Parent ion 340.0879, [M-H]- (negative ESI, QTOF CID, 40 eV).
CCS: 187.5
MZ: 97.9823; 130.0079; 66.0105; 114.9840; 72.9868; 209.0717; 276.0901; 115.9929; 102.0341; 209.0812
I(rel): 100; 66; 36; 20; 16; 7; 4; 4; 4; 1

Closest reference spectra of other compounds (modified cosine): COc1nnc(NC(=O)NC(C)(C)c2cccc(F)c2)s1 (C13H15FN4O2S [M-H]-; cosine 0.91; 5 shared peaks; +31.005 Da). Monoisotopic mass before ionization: 341.0946. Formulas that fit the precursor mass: C17H21Cl2NO2 (+0.7 ppm), C16H15N5O2S (+1.6 ppm), C14H20N3O3PS (-3.3 ppm), C12H23NO6S2 (-4.4 ppm), C12H17F2NO8 (+8.7 ppm); 81 CHNOPSFCl formulas within 10 ppm. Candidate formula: C16H15N5O2S. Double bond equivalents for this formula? 12. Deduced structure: COc1nnc(NC(=O)NC(c2ccccc2)c2ccncc2)s1.
